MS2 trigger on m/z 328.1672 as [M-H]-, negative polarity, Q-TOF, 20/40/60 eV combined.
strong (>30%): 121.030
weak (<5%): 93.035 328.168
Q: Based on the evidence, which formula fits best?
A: C18H23N3O3
Q: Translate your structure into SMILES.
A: CCC(C)n1ncc(C(=O)N2CCOc3cc(O)ccc3C2)c1C
